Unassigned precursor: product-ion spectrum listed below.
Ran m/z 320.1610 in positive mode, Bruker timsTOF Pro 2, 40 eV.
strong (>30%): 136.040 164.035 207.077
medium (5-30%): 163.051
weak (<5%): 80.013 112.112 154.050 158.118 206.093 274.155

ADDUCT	[M+H]+
FORMULA	C16H21N3O4
NAME	4-{2H,3H-[1,4]dioxino[2,3-b]pyridine-6-carbonyl}-3-(2-methylpropyl)piperazin-2-one
SMILES	CC(C)CC1C(=O)NCCN1C(=O)c1ccc2c(n1)OCCO2
